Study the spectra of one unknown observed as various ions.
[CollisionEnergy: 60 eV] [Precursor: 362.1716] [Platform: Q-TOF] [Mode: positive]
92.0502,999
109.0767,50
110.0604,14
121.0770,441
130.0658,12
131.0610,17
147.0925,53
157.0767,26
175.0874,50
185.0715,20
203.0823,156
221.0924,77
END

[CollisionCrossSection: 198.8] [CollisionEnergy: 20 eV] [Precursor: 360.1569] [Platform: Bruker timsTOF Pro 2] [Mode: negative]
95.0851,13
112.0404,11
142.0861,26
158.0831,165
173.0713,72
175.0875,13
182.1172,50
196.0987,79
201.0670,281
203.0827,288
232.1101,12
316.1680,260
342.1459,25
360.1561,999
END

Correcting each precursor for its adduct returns 361.1643 from 362.1716 as [M+H]+, 361.1642 from 360.1569 as [M-H]-.
What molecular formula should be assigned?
C18H23N3O5
Determine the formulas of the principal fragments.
from the [M-H]- precursor, 316.1680 C17H22N3O3-; 203.0827 C11H11N2O2-; 201.0670 C11H9N2O2-; 196.0987 C10H14NO3-; 158.0831 C7H12NO3-
Structure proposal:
O=C(O)CN(C(=O)C1CC(=O)N(Cc2ccccn2)C1)C1CCOCC1
